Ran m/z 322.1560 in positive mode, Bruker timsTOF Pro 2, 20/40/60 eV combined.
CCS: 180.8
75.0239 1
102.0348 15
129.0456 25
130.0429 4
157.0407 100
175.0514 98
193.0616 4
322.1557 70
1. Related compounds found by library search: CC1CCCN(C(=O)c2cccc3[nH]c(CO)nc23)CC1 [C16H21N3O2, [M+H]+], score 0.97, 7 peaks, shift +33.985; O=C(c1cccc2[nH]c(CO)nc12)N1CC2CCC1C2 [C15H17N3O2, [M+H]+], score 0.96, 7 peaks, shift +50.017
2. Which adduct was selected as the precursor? [M+H]+
3. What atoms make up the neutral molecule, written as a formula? C19H19N3O2
4. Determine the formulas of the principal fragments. 175.0514 C9H7N2O2+; 157.0407 C9H5N2O+; 129.0456 C8H5N2+
5. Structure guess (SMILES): c12nc(CO)[nH]c1cccc2C(=O)N1CCC(c2ccccc2)C1
